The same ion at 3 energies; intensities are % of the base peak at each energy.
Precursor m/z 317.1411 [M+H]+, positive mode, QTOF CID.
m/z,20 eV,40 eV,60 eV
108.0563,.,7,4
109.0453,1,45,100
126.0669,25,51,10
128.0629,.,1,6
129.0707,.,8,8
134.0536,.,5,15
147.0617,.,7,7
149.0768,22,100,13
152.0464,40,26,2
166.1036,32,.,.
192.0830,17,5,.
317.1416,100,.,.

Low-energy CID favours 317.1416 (C16H18FN4O2+), whereas high-energy CID favours 109.0453 (C7H6F+).
{"fragments": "192.0830 C11H11FNO+; 166.1036 C10H13FN+; 152.0464 C6H6N3O2+; 149.0768 C10H10F+; 134.0536 C9H7F+; 109.0453 C7H6F+", "formula": "C16H17FN4O2", "smiles": "COc1nccc(NC(=O)N2CCCC2c2ccc(F)cc2)n1"}
